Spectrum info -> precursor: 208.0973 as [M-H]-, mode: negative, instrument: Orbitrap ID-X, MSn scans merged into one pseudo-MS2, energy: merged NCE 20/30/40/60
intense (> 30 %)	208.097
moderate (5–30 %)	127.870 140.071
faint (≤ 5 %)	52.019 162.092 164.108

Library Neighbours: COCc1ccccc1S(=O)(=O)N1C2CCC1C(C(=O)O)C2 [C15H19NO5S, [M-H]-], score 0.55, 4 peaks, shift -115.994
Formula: C11H15NO3
Precursor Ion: C11H14NO3-
Fragments: 164.108 C10H14NO-, 140.071 C7H10NO2-
Smiles: O=C(O)C1C2CCC(C2)N1C(=O)C1CC1
